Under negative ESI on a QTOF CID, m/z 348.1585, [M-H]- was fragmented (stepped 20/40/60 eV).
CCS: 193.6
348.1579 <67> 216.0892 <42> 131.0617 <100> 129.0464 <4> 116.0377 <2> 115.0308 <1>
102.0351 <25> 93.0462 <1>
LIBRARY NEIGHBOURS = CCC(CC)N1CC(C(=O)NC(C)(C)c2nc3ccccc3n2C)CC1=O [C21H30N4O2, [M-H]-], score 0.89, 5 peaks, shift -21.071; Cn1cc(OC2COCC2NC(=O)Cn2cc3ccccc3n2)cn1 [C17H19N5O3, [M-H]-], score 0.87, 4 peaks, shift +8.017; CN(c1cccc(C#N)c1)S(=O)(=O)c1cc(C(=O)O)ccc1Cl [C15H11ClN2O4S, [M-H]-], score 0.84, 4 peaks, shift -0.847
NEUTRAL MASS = 349.1651
CANDIDATE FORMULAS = C18H19N7O (+1.9 ppm), C12H24ClN7O3 (+8.2 ppm), C12H23F4N3O4 (+9.5 ppm); 50 CHNOPSFCl formulas within 10 ppm
FORMULA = C18H19N7O
SMILES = N(C)(c1cccc(C#N)c1)C1CCN(c2nc3c(cnn3C)c(=O)[nH]2)C1
